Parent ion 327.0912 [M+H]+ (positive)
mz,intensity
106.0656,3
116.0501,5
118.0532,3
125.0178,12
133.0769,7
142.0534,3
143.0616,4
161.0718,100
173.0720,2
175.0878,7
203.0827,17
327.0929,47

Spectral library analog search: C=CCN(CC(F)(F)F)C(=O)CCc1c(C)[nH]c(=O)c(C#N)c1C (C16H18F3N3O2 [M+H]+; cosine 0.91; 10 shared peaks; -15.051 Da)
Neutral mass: 326.0837
State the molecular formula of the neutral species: C16H14N4O2S
Formula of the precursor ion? C16H15N4O2S+
MS2 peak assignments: 203.0827 C11H11N2O2+; 175.0878 C10H11N2O+; 161.0718 C9H9N2O+; 143.0616 C9H7N2+; 133.0769 C8H9N2+; 125.0178 C5H5N2S+; 118.0532 C7H6N2+; 116.0501 C8H6N+
Structure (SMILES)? Cc1[nH]c(=O)c(C#N)c(C)c1CCc1nc(-c2ccsc2)no1
Instrument: Bruker timsTOF Pro 2
Which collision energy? stepped 20/40/60 eV
Collision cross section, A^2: 173.6
